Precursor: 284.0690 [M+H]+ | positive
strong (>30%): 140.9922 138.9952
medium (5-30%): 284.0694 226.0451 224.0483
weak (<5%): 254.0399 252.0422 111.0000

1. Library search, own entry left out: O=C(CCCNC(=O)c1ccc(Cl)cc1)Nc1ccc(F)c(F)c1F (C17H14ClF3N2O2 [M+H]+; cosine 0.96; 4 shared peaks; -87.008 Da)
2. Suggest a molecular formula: C13H14ClNO4
3. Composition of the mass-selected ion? C13H15ClNO4+
4. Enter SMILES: COC(=O)C1(NC(=O)c2ccc(Cl)cc2)CCOC1
5. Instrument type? Bruker timsTOF Pro 2
6. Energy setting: 20 eV
7. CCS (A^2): 160.0
